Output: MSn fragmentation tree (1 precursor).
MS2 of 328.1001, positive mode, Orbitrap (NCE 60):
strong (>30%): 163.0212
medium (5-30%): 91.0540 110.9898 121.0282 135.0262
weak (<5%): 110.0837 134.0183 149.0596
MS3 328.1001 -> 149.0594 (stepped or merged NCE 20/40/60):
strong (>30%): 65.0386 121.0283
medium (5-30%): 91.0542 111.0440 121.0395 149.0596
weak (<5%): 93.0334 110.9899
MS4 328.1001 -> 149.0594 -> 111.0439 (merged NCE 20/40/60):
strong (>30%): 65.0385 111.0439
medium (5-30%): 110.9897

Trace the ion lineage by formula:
C18H18NO3S+ -(C9H9NOS)-> C9H9O2+ -(C3H2)-> C6H7O2+
What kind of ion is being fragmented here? [M+H]+. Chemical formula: C18H17NO3S. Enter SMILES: CCOc1ccc(C(=O)NCc2ccc(-c3ccsc3)o2)cc1.
